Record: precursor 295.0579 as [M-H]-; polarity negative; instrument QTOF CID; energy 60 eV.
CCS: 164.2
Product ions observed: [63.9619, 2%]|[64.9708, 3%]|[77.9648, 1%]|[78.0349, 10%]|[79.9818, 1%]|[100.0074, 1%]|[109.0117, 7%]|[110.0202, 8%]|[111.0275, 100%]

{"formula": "C13H16N2O2S2", "smiles": "Cc1cc(S(=O)(=O)NC(C)c2cccnc2)c(C)s1", "name": "2,5-dimethyl-N-[1-(pyridin-3-yl)ethyl]thiophene-3-sulfonamide"}
